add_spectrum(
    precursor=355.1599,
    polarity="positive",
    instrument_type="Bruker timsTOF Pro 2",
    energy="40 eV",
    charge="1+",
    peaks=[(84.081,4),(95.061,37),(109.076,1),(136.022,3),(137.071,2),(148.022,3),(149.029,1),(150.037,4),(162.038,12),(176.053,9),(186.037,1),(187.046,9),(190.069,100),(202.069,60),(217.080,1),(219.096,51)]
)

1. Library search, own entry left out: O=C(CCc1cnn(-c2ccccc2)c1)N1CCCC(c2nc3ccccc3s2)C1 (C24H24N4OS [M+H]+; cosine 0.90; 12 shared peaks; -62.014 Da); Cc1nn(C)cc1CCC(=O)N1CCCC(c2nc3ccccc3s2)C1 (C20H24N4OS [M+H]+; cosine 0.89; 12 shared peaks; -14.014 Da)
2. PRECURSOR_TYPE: [M+H]+
3. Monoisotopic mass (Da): 354.1514
4. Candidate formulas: C19H22N4OS (+3.4 ppm), C8H19F5N8O2 (-7.0 ppm), C18H26O5S (+7.1 ppm); 65 CHNOPSFCl formulas within 10 ppm
5. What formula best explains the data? C19H22N4OS
6. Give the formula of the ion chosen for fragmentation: C19H23N4OS+
7. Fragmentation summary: 219.096 C12H15N2S+, 202.069 C12H12NS+, 190.069 C11H12NS+, 187.046 C11H9NS+, 176.053 C10H10NS+, 162.038 C9H8NS+, 150.037 C8H8NS+, 95.061 C5H7N2+
8. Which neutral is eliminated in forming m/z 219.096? C7H8N2O
9. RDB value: 11
10. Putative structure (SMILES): Cn1cc(CCC(=O)N2CCCC(c3nc4ccccc4s3)C2)cn1
